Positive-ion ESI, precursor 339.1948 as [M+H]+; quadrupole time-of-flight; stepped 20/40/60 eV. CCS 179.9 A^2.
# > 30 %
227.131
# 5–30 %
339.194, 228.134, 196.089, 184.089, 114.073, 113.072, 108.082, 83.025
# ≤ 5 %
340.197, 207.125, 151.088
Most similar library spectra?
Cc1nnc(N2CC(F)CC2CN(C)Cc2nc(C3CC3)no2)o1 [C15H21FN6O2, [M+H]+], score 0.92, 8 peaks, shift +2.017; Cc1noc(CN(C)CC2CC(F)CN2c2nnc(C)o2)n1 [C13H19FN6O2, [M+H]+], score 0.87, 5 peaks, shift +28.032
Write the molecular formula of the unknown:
C15H23FN6O2
SMILES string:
CCCc1nc(CN(C)CC2CC(F)CN2c2nnc(C)o2)no1
